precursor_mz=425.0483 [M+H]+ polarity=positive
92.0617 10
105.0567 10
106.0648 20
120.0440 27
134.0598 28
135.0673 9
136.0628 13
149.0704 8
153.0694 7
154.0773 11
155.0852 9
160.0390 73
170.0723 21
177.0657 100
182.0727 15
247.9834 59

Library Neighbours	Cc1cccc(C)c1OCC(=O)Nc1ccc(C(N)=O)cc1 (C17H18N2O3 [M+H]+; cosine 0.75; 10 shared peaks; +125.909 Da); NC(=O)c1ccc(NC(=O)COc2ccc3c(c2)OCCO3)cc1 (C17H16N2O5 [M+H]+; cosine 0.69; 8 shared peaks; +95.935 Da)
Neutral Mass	424.0423
Formula	C21H17BrN2O3
Smiles	NC(=O)c1ccc(NC(=O)COc2ccc(-c3ccccc3)cc2Br)cc1
Name	4-({[(3-bromobiphenyl-4-yl)oxy]acetyl}amino)benzamide
Instrument	Orbitrap ID-X
Collision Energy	60% (normalized)
